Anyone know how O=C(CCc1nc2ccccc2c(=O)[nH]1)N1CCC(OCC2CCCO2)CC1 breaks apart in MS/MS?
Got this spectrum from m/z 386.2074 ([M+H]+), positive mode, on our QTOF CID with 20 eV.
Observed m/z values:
big peaks [30-100%]: 186.1495 201.0666 386.2076 | mid-size peaks [5-30%]: 84.0807
CCS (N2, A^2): 186.0
